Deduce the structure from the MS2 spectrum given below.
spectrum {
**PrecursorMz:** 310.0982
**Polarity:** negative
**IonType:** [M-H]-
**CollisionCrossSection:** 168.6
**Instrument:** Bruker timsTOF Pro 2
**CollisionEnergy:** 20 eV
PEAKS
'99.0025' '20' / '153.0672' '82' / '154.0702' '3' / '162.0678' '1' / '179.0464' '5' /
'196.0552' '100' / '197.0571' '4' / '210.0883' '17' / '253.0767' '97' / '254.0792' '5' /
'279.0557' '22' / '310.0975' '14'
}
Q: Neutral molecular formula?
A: C12H17N5O3S
Q: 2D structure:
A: CNC(=O)NCC(=O)N1CCCC1C(=O)Nc1nccs1
